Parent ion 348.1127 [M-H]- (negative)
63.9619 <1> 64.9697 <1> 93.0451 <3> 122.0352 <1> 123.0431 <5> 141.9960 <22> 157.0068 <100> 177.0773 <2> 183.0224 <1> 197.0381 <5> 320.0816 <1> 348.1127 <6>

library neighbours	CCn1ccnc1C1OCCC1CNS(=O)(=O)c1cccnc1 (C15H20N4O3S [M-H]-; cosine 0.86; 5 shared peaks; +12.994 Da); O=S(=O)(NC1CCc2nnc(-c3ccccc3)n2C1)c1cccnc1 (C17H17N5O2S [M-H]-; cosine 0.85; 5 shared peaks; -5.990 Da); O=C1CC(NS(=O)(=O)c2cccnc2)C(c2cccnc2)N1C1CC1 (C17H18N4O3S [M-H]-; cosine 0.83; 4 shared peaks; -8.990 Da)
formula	C15H19N5O3S
fragments	197.0381 C8H9N2O2S-; 123.0431 C5H5N3O-; 93.0451 C5H5N2-
smiles	O=S(=O)(NC1CCN(c2nccnc2OCC)C1)c1cccnc1
name	N-[1-(3-ETHOXYPYRAZIN-2-YL)PYRROLIDIN-3-YL]PYRIDINE-3-SULFONAMIDE
instrument	Orbitrap ID-X
collision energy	45% (normalized)
